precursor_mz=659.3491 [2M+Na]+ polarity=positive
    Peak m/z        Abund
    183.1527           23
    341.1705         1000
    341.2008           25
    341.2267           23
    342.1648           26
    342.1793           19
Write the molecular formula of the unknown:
C15H22N6O2
Precursor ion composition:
C30H44N12NaO4+
Identify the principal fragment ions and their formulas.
341.1705 C15H22N6NaO2+
Instrument:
Bruker timsTOF Pro 2
Which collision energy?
stepped 20/40/60 eV
Collision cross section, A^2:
262.7
